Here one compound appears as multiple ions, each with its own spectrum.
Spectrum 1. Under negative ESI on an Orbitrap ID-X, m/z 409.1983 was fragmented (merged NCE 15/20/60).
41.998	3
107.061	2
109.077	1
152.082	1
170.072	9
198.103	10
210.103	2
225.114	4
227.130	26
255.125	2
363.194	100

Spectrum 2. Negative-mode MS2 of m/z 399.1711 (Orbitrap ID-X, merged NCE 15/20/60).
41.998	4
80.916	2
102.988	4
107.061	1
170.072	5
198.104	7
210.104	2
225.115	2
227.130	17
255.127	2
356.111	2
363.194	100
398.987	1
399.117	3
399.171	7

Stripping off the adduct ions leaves 364.2001 from 409.1983 as [M+HCOO]-; 364.2017 from 399.1711 as [M+Cl]-.
Which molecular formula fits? C20H24N6O. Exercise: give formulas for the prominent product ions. from the [M+HCOO]- precursor, 363.194 C20H23N6O-; 227.130 C13H15N4-; 225.114 C13H13N4-; 198.103 C12H12N3-; 170.072 C10H8N3-. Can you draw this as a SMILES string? CC(C)(C(=O)N1CCC(c2nc(-c3ccccc3)n[nH]2)CC1)c1cnc[nH]1.
